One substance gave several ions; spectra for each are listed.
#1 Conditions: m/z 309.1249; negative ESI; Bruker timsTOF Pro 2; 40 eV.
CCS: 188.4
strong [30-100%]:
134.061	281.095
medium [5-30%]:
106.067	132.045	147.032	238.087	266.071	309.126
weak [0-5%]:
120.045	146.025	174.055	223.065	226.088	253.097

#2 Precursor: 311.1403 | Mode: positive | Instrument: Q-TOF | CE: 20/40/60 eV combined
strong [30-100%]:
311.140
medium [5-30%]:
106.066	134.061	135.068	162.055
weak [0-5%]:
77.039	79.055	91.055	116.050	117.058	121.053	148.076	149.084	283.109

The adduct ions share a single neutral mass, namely 310.1322 from 309.1249 as [M-H]-; 310.1330 from 311.1403 as [M+H]+.
{"formula": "C18H18N2O3", "fragments": "from the [M+H]+ precursor, 162.055 C9H8NO2+, 135.068 C8H9NO+, 134.061 C8H8NO+, 106.066 C7H8N+, 91.055 C7H7+", "smiles": "O=C(Nc1ccc2c(c1)CCCO2)c1cc(C2CC2)[nH]c(=O)c1"}
